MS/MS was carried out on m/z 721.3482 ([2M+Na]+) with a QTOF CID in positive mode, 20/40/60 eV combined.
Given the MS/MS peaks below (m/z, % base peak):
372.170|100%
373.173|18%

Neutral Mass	349.1790
Formula	C21H23N3O2
Smiles	C=Cc1ccc(C(=O)N2CCCC(C(=O)Nc3ccc(C)cn3)C2)cc1
